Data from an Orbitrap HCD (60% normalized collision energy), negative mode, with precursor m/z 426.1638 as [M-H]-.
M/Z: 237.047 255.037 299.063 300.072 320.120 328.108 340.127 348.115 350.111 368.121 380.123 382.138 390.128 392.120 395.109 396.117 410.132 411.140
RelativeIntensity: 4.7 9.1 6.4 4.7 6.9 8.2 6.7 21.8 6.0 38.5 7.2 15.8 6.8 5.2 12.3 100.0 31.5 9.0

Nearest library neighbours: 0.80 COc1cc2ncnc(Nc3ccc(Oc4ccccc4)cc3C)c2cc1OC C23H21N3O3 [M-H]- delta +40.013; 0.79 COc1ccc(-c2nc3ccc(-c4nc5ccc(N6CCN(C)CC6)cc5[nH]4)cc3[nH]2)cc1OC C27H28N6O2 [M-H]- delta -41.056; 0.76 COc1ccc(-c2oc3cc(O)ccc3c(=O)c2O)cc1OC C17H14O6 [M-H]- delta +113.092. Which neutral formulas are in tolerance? C23H23F2N3O3 (+0.8 ppm), C16H29ClF2N5O2P (-1.1 ppm), C16H30ClN3O8 (-2.5 ppm), C17H24F2N7O2P (+3.2 ppm), C17H25F4N3O5 (-4.6 ppm); 75 CHNOPSFCl formulas within 5 ppm. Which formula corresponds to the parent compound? C23H23F2N3O3. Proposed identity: N-(3,4-DIFLUOROPHENYL)-6,7-DIMETHOXY-2-(PIPERIDINE-1-CARBONYL)QUINOLIN-4-AMINE. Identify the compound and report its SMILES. COc1cc2nc(C(=O)N3CCCCC3)cc(Nc3ccc(F)c(F)c3)c2cc1OC.
